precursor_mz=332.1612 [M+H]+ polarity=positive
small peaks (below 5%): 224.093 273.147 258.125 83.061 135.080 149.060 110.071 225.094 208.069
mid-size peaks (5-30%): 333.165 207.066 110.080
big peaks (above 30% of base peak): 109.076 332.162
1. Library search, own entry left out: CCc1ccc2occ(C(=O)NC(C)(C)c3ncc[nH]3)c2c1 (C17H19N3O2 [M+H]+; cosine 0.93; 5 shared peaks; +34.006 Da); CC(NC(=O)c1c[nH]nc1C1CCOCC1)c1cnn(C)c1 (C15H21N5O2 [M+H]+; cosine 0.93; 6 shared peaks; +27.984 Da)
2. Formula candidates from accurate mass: C17H21N3O4 (+2.2 ppm), C13H28F2NO2PS (-2.2 ppm), C16H26ClNO4 (-3.4 ppm), C15H18FN7O (-5.3 ppm), C12H27F2N3OS2 (-7.4 ppm); 44 CHNOPSFCl formulas within 10 ppm
3. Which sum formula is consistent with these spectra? C17H21N3O4
4. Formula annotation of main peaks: 224.093 C11H14NO4+, 207.066 C11H11O4+, 109.076 C6H9N2+
5. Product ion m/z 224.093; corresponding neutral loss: C6H8N2
6. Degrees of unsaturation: 9
7. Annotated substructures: carboxylic acid, amide, benzene ring, pyrazole
8. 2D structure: Cc1cc(C(=O)NC(C)c2cnn(C)c2)cc(C)c1OCC(=O)O
9. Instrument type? Bruker timsTOF Pro 2
10. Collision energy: 20 eV
11. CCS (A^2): 194.3
